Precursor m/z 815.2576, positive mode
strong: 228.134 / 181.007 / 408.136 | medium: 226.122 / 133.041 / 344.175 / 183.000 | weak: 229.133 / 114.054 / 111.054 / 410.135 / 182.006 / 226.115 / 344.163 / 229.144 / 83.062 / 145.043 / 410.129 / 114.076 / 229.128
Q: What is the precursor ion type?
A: [2M+H]+
Q: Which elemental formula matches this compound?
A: C17H21N5O5S
Q: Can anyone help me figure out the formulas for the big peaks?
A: 228.134 C10H18N3O3+; 181.007 C7H5N2O2S+; 133.041 C7H5N2O+; 114.054 C5H8NO2+
Q: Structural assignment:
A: c1[nH]c2ncccc2c1S(=O)(=O)N1CCN(C(=O)C(=O)N2CCOCC2)CC1
Q: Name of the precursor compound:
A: 1-(morpholin-4-yl)-2-(4-{1H-pyrrolo[2,3-b]pyridine-3-sulfonyl}piperazin-1-yl)ethane-1,2-dione
Q: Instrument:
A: Bruker timsTOF Pro 2
Q: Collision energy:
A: 60 eV
Q: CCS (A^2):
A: 277.6
